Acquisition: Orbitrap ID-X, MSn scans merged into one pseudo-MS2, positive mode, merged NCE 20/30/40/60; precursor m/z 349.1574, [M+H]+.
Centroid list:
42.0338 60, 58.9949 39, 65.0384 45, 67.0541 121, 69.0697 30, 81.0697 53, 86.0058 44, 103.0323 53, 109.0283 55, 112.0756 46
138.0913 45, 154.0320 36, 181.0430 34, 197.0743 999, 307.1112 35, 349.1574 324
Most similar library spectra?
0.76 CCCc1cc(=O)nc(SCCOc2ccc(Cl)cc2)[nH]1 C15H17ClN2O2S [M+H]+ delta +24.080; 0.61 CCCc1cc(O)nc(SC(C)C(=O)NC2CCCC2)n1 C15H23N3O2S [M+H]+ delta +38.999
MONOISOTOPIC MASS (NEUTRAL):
348.1508
Elemental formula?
C18H24N2O3S
Peak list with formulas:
307.1112 C15H19N2O3S+; 197.0743 C9H13N2OS+; 154.0320 C7H8NOS+; 109.0283 C6H5O2+; 81.0697 C6H9+; 67.0541 C5H7+; 65.0384 C5H5+; 58.9949 C2H3S+
rdbe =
8
Give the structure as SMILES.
CCc1c(C)[nH]c(SCCOc2ccc(OC(C)C)cc2)nc1=O
